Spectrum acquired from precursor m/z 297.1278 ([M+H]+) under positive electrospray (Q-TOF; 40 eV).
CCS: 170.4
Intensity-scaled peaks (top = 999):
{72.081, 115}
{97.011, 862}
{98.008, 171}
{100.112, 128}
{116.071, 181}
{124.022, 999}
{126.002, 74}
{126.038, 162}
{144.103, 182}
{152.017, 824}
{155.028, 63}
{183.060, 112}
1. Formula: C14H20N2O3S
2. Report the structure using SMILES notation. CCOC(=O)C(C)(C)N(C)C(=O)c1scnc1C1CC1
3. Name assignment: ethyl 2-[1-(4-cyclopropyl-1,3-thiazol-5-yl)-N-methylformamido]-2-methylpropanoate
